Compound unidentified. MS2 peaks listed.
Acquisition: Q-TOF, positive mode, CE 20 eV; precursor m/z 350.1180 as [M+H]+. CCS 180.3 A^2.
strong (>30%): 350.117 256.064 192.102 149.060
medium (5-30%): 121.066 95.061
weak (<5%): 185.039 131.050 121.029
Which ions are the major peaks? 256.064 C11H14NO4S+; 192.102 C11H14NO2+; 149.060 C9H9O2+; 121.066 C8H9O+; 95.061 C5H7N2+
Determine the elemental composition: C16H19N3O4S
How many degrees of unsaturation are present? 9
Which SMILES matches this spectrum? CCOc1ccccc1C(=O)NCCS(=O)(=O)Nc1ccccn1
